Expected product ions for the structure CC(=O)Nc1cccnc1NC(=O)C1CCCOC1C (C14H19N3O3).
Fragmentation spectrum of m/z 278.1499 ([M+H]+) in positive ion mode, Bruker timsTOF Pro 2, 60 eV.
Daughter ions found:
# +++, >30%
93.0455 [C5H5N2+] / 110.0719 [C5H8N3+]
# ++, 5-30%
134.0720 [C7H8N3+] / 136.0515 [C6H6N3O+]
# +, <5%
66.0349 [C4H4N+] / 79.0552 [C6H7+] / 83.0612 / 99.0811 [C6H11O+] / 133.0642
Ion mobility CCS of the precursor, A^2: 159.3
